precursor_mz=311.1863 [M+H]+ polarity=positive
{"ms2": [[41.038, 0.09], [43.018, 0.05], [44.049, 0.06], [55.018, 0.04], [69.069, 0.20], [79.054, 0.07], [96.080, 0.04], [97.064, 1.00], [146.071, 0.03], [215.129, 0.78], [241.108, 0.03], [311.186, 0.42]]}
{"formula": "C18H22N4O", "smiles": "CC1(C)CC1C(=O)N1CC2CN(c3ccc(C#N)cn3)CC2C1", "instrument": "Orbitrap ID-X", "collision_energy": "NCE 20/30/60 merged"}
